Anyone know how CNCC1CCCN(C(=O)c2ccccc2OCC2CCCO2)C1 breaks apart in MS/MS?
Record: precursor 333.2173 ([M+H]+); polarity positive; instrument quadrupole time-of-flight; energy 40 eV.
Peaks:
333.2174:5[C19H29N2O3+] 205.0867:8[C12H13O3+] 187.0765:30[C12H11O2+] 177.0914:4[C11H13O2+] 159.0813:14[C11H11O+] 159.0451:23[C10H7O2+] 145.0655:11[C10H9O+] 135.0449:16[C8H7O2+] 133.0658:4[C9H9O+] 131.0860:14[C10H11+] 131.0507:9[C9H7O+] 129.1392:6[C7H17N2+] 123.0449:51[C7H7O2+] 121.0292:19[C7H5O2+] 107.0496:8[C7H7O+] 95.0495:8[C6H7O+] 87.0445:17[C4H7O2+] 83.0496:100[C5H7O+]
